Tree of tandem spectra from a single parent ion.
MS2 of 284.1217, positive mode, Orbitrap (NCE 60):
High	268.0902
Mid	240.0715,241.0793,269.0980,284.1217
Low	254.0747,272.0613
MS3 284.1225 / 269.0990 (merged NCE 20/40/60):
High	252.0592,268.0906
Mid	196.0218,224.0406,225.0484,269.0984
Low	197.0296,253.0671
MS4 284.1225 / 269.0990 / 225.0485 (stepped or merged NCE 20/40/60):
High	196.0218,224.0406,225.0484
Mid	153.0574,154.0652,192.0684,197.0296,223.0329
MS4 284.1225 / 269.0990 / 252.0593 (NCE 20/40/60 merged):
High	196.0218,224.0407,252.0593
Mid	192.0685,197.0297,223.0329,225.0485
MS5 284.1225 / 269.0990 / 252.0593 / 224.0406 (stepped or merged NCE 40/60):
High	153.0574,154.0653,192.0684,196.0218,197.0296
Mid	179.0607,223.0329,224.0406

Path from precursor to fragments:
C16H18N3S+, minus CH3 gives C15H15N3S+, minus C2H6N gives C13H9N2S+
C16H18N3S+, minus CH3 gives C15H15N3S+, minus CH5 gives C14H10N3S+, minus CH2N gives C13H8N2S+
1. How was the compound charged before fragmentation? [M]+
2. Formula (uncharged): C16H18N3S+
3. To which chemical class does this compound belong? Organoheterocyclic compounds / Benzothiazines
4. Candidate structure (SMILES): CN(C)c1ccc2nc3ccc(=[N+](C)C)cc-3sc2c1
